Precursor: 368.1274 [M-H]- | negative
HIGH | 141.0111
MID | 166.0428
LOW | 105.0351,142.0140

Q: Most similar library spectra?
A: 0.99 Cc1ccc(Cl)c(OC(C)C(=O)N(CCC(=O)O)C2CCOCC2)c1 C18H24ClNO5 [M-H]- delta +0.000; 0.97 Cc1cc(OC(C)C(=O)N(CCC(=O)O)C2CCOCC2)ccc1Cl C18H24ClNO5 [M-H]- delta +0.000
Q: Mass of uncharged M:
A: 369.1343
Q: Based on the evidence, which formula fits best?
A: C18H24ClNO5
Q: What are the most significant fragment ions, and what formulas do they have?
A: 166.0428 C9H9ClN-, 141.0111 C7H6ClO-, 105.0351 C7H5O-
Q: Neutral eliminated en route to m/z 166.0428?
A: C9H14O5
Q: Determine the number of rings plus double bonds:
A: 7
Q: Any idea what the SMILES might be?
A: Cc1cc(Cl)ccc1OC(C)C(=O)N(CCC(=O)O)C1CCOCC1
Q: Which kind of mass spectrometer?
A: Bruker timsTOF Pro 2
Q: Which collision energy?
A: 60 eV
Q: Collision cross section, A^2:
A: 190.6
